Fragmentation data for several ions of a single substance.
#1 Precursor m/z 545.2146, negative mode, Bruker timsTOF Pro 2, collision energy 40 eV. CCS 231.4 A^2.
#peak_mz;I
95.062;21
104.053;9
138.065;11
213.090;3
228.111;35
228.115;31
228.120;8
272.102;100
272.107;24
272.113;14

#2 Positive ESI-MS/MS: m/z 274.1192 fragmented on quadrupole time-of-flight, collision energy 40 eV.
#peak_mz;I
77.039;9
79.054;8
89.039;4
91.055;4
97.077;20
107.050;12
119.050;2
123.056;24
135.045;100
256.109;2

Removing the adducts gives 273.1109 from 545.2146 as [2M-H]-, 273.1119 from 274.1192 as [M+H]+.
Formula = C14H15N3O3
Fragments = from the [M+H]+ precursor, 135.045 C8H7O2+, 123.056 C6H7N2O+, 107.050 C7H7O+, 97.077 C5H9N2+, 77.039 C6H5+
Smiles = Cc1cc(C(=O)NCc2cccc(C(=O)O)c2)n(C)n1
